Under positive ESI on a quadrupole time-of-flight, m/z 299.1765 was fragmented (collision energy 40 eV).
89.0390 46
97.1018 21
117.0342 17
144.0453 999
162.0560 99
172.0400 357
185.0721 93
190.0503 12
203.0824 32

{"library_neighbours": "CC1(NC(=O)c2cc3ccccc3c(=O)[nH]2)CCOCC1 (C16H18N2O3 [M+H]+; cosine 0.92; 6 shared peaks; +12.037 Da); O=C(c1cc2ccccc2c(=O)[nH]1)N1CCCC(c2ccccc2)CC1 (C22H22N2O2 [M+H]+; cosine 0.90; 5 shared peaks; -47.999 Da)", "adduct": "[M+H]+", "candidate_formulas": "C13H25F3N2S (+0.6 ppm), C18H22N2O2 (+3.7 ppm), C14H28ClFO3 (-6.3 ppm), C13H23ClN6 (+6.5 ppm), C13H22F4N2O (+8.0 ppm); 25 CHNOPSFCl formulas within 10 ppm", "formula": "C18H22N2O2", "fragments": "203.0824 C11H11N2O2+, 185.0721 C11H9N2O+, 172.0400 C10H6NO2+, 144.0453 C9H6NO+", "smiles": "CC1CCCCC1N(C)C(=O)c1cc2ccccc2c(=O)[nH]1"}
